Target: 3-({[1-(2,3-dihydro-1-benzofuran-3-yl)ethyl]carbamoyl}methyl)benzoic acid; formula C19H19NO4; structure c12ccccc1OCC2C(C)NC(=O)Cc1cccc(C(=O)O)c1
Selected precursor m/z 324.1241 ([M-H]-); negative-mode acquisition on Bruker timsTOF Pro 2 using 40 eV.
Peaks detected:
Product m/z | 91.056 | 106.042 | 116.051 | 117.035 | 119.050 | 121.066 | 133.066 | 135.045 | 135.082 | 145.066 | 162.093
Intensity | 561 | 82 | 158 | 108 | 1000 | 466 | 242 | 677 | 81 | 170 | 110
annotation | C7H7- | C7H6O- | C8H6N- | C8H5O- | C8H7O- | C8H9O- | C9H9O- | C8H7O2- | C9H11O- | C10H9O- | C10H12NO-
